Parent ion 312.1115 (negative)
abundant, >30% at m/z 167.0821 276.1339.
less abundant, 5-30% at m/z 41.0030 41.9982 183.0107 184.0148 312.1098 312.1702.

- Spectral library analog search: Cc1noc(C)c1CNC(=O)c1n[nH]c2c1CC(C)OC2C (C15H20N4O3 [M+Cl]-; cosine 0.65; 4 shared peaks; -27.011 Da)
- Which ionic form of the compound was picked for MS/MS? [M+Cl]-
- Which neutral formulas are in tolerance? C9H20ClN7O (+1.1 ppm), C8H20N7O2P (+1.8 ppm), C14H19N3O3 (-2.0 ppm); 6 CHNOPSFCl formulas within 5 ppm
- Write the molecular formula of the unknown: C14H19N3O3
- What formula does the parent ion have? C14H19ClN3O3-
- Annotated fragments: 276.1339 C14H18N3O3-; 167.0821 C8H11N2O2-; 41.9982 CNO-; 41.0030 C2HO-
- How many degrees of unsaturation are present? 7
- Structure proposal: NC(=O)C1(NC(=O)c2cc(C3CC3)no2)CCCCC1
- Instrument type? Orbitrap ID-X, MSn scans merged into one pseudo-MS2
- CE: merged NCE 15/20/40/60
